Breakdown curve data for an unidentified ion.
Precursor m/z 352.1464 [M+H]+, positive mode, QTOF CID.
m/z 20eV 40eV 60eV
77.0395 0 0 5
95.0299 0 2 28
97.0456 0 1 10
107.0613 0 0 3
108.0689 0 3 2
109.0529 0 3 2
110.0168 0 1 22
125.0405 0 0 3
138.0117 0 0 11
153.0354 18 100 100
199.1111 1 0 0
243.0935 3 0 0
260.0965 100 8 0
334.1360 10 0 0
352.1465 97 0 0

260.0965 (C14H13FN2O2+) rules the low-energy spectrum, and 153.0354 (C8H6FO2+) rules the high-energy one.
{"fragments": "334.1360 C20H17FN3O+; 260.0965 C14H13FN2O2+; 153.0354 C8H6FO2+; 97.0456 C6H6F+; 95.0299 C6H4F+", "formula": "C20H18FN3O2", "smiles": "COc1ccc(F)cc1C(=O)Nc1ccc(NCc2ccccn2)cc1"}
